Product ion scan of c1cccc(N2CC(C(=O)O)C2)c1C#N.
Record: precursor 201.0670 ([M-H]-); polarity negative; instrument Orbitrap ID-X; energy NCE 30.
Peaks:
41.003/100 = C2HO-,71.013/20 = C3H3O2-,102.035/25 = C7H4N-,116.038/9 = C7H4N2-,117.045/17 = C7H5N2-,130.066/7 = C9H8N-,157.077/30 = C10H9N2-,171.056/20 = C10H7N2O-
